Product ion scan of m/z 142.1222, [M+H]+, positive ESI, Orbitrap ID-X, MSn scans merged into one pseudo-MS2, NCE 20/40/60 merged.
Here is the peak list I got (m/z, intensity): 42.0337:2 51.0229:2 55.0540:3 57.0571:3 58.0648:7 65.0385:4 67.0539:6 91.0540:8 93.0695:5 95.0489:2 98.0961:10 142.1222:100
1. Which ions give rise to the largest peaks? 98.0961 C6H12N+, 93.0695 C7H9+, 91.0540 C7H7+, 67.0539 C5H7+, 65.0385 C5H5+, 58.0648 C3H8N+, 57.0571 C3H7N+
2. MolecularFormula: C8H15NO
3. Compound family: Alkaloids and derivatives / Tropane alkaloids
4. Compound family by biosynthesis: Alkaloids > Ornithine alkaloids > Tropane alkaloids
5. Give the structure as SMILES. CN1C2CCC1CC(O)C2
6. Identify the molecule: Tropine
